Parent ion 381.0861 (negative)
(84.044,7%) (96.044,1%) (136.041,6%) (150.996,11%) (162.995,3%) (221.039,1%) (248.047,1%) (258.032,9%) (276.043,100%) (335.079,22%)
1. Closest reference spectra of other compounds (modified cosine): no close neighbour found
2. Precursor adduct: [M+HCOO]-
3. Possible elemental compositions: C16H17ClN2O4 (+0.6 ppm), C13H19F2N2O2PS (+1.8 ppm), C11H13N8O3P (+9.1 ppm); 94 CHNOPSFCl formulas within 10 ppm
4. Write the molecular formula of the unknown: C16H17ClN2O4
5. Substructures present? amide, alcohol, benzene ring, piperidine, furan, aryl chloride
6. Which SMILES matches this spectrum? NC(=O)CC1(O)CCCN(C(=O)c2cc3cc(Cl)ccc3o2)C1
7. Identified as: 2-[1-(5-chloro-1-benzofuran-2-carbonyl)-3-hydroxypiperidin-3-yl]acetamide
8. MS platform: Bruker timsTOF Pro 2
9. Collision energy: 20/40/60 eV combined
10. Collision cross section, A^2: 185.7
